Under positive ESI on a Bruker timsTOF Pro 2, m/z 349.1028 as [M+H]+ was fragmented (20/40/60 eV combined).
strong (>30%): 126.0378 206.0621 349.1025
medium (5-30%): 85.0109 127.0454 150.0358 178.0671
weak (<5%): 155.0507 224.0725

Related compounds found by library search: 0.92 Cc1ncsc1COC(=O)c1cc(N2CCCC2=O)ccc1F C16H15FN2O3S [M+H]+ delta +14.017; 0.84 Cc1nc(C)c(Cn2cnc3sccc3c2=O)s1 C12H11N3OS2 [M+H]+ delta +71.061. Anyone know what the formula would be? C17H17FN2O3S. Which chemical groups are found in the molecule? ester; lactam; benzene ring; thiazole; aryl fluoride. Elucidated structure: Cc1nc(C)c(COC(=O)c2cc(N3CCCC3=O)ccc2F)s1.
